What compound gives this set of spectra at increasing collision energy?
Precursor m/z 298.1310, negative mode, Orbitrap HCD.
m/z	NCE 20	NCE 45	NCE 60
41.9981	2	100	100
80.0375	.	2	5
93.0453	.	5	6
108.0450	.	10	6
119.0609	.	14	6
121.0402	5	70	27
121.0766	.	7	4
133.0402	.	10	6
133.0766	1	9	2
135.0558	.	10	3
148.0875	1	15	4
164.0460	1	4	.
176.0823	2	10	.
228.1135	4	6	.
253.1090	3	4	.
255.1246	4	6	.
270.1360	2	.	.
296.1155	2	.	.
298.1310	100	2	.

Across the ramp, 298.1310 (C15H16N5O2-) is the base peak at the low end and 41.9981 (CNO-) at the high end.
ADDUCT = [M-H]-
FRAGMENTS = 176.0823 C9H10N3O-; 148.0875 C8H10N3-; 133.0402 C7H5N2O-; 121.0402 C6H5N2O-; 119.0609 C7H7N2-; 41.9981 CNO-
FORMULA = C15H17N5O2
SMILES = NC(=O)c1ccc(C(=O)N2CCCC(c3ncc[nH]3)C2)cn1
